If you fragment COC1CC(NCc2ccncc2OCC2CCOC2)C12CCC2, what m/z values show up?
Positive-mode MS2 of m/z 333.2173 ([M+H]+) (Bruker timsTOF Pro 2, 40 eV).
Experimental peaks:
strong (>30%): 77.040 [C6H5+] 91.055 [C7H7+] 93.070 [C7H9+] 148.076 [C9H10NO+] 192.103 [C11H14NO2+]
medium (5-30%): 67.055 [C5H7+] 71.050 [C4H7O+] 83.050 [C5H7O+] 92.050 [C6H6N+] 94.066 [C6H8N+] 95.086 [C7H11+] 108.045 [C6H6NO+] 110.061 [C6H8NO+] 122.061 [C7H8NO+] 124.076 [C7H10NO+] 134.061 [C8H8NO+] 162.092 [C10H12NO+] 164.107 [C10H14NO+] 174.092 [C11H12NO+] 209.129 [C11H17N2O2+]
Collision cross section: 176.4
